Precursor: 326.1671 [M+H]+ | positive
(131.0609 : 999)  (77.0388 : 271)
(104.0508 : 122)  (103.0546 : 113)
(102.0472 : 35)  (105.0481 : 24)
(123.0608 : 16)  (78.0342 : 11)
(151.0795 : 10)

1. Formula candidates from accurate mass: C16H21F2N3O2 (-1.1 ppm), C19H20FN3O (+2.4 ppm), C14H23N5O2S (+7.9 ppm), C16H24FN3OS (-8.0 ppm); 30 CHNOPSFCl formulas within 10 ppm
2. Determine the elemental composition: C19H20FN3O
3. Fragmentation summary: 131.0609 C8H7N2+; 103.0546 C8H7+; 77.0388 C6H5+
4. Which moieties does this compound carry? tertiary amine, benzene ring, morpholine, pyrazole, aryl fluoride
5. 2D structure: Cc1cc(C2CN(Cc3ccc4cn[nH]c4c3)CCO2)ccc1F
6. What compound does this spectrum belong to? 6-{[2-(4-fluoro-3-methylphenyl)morpholin-4-yl]methyl}-1H-indazole
7. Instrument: Bruker timsTOF Pro 2
8. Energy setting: 60 eV
9. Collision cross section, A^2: 185.5
